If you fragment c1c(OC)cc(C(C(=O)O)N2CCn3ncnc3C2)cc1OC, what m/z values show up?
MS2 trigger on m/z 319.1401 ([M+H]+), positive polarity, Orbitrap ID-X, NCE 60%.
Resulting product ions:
strong (>30%): 124.0517 [C7H8O2+] 125.0820 [C5H9N4+] 139.0753 [C8H11O2+]
medium (5-30%): 56.0493 [C3H6N+] 79.0539 [C6H7+] 95.0489 [C6H7O+] 105.0697 [C8H9+] 135.0440 [C8H7O2+] 146.0600 [C9H8NO+] 162.0551 [C9H8NO2+] 163.0391 [C9H7O3+]
